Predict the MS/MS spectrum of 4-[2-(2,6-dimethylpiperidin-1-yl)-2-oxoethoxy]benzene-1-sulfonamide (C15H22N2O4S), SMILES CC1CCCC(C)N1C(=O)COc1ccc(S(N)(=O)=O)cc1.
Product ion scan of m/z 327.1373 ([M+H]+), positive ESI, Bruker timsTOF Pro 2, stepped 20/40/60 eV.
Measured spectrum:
tall at m/z 112.1125 [C7H14N+],154.1231 [C9H16NO+],310.1111 [C15H20NO4S+],327.1379 [C15H23N2O4S+].
medium at m/z 84.0815 [C5H10N+],98.0970 [C6H12N+],140.1075 [C8H14NO+],186.0226 [C7H8NO3S+].
short at m/z 70.0657 [C4H8N+],75.0233 [C6H3+],99.0682 [C5H9NO+],107.0496 [C7H7O+],112.0764 [C6H10NO+],126.0914 [C7H12NO+],156.0121 [C6H6NO2S+],184.0184,214.0175 [C8H8NO4S+].
CCS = 185.8
